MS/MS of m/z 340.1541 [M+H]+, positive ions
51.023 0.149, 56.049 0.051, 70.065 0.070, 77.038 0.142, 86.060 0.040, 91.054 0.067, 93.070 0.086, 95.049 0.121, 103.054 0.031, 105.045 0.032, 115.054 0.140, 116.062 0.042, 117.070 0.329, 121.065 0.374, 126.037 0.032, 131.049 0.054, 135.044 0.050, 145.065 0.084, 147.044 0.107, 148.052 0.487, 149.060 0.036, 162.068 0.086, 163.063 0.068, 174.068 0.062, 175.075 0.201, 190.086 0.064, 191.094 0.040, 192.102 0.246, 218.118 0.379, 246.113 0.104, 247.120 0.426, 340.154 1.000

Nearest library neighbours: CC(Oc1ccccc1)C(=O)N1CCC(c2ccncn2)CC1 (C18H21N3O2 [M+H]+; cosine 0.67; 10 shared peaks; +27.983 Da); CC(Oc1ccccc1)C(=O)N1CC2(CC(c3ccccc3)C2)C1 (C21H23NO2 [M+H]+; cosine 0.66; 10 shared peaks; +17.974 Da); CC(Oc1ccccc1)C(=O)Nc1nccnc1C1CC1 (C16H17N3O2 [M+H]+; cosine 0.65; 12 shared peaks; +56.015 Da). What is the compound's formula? C20H21NO4. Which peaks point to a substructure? 77.038 = phenyl. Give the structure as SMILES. c12ccc(C3CCN(C(=O)C(C)Oc4ccccc4)C3)cc1OCO2. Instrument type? Orbitrap ID-X, MSn scans merged into one pseudo-MS2. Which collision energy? merged NCE 20/30/40/60.
